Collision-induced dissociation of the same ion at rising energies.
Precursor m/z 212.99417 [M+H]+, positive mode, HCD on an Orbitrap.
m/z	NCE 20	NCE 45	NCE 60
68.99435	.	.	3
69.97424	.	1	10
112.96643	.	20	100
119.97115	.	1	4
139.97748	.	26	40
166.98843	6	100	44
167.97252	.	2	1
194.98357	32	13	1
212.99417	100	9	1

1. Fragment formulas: 194.98357 C5H2F3N2OS+, 166.98843 C4H2F3N2S+
2. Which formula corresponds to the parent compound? C5H3F3N2O2S
3. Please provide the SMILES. Nc1nc(C(=O)O)c(C(F)(F)F)s1
